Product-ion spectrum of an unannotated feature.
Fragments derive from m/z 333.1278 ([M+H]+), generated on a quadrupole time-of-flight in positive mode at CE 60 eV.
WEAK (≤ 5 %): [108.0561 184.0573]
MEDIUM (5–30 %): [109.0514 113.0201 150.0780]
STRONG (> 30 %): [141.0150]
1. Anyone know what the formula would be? C15H14F2N6O
2. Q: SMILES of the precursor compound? Cc1cc(NCCNC(=O)c2ccc(F)cc2F)n2ncnc2n1
